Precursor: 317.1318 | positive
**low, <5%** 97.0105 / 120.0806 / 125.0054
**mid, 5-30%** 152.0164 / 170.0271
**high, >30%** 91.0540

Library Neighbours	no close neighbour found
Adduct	[M+H]+
Formula	C17H20N2O2S
Class	Organoheterocyclic compounds / Thienopyridines
Groups	ester; tertiary amine; benzene ring; thiophene
Name	Tinoridine
Smiles	CCOC(=O)c1c(N)sc2c1CCN(Cc1ccccc1)C2
Instrument	Orbitrap ID-X
Collision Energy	60% (normalized)
